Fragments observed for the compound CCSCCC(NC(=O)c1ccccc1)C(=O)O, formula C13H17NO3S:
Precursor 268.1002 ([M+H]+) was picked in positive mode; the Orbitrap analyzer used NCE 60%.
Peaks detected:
big peaks (above 30% of base peak): 95.0488 / 105.0332 [C7H5O+]
mid-size peaks (5-30%): 53.0384 / 75.0260 [C3H7S+] / 77.0383 [C6H5+]
small peaks (below 5%): 56.0492 [C3H6N+] / 130.0648 [C9H8N+] / 160.0754 [C10H10NO+]
